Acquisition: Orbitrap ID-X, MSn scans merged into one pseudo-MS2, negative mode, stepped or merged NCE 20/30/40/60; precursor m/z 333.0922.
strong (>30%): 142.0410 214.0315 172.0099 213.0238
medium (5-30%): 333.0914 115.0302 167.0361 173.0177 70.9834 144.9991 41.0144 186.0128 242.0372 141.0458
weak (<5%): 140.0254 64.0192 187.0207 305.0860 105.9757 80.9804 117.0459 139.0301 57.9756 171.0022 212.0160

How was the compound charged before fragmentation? [M-H]-. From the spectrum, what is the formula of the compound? C17H14N6S. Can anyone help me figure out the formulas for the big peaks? 213.0238 C10H5N4S-; 173.0177 C9H5N2S-; 172.0099 C9H4N2S-. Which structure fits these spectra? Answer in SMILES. c1ccc(CNc2nc(-c3cccc(-n4cnnn4)c3)cs2)cc1.
